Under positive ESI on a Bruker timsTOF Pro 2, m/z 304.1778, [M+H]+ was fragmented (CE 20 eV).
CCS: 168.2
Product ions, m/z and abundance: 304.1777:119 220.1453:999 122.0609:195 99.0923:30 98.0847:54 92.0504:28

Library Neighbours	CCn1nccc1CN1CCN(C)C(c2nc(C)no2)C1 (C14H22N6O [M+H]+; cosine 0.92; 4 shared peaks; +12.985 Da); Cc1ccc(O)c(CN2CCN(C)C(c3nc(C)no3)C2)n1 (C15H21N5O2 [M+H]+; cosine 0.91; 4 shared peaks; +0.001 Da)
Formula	C15H21N5O2
Fragments	220.1453 C12H18N3O+; 122.0609 C7H8NO+; 99.0923 C5H11N2+; 98.0847 C5H10N2+
Rdbe	8
Smiles	COc1ncccc1CN1CCN(C)C(c2nc(C)no2)C1
Name	4-[(2-methoxypyridin-3-yl)methyl]-1-methyl-2-(3-methyl-1,2,4-oxadiazol-5-yl)piperazine
